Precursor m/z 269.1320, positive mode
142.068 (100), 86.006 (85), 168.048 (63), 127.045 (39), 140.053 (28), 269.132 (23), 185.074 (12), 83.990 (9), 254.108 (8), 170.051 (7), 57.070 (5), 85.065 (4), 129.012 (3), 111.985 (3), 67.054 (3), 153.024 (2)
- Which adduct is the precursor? [M+H]+
- Calc. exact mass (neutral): 268.1245
- Formula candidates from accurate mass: C13H20N2O2S (+0.7 ppm), C12H22ClFO3 (+2.1 ppm), C11H22FO4P (+2.8 ppm), C8H21ClN6S (+3.8 ppm); 10 CHNOPSFCl formulas within 5 ppm
- what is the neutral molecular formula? C13H20N2O2S
- Identify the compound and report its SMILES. CC(C)(C)c1ncc(C(=O)NCC2CCCO2)s1
- Instrument: Orbitrap ID-X
- Which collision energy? NCE 45%
